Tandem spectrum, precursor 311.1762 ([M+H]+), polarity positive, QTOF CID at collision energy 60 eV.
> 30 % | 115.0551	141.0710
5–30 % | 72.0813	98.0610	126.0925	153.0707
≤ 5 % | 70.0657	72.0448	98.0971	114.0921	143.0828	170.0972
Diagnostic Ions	70.0657 = pyrrolinium (proline/pyrrolidine immonium)
Formula	C19H22N2O2
Smiles	c1cc(CC(=O)NCCC(=O)N2CCCC2)cc2ccccc12
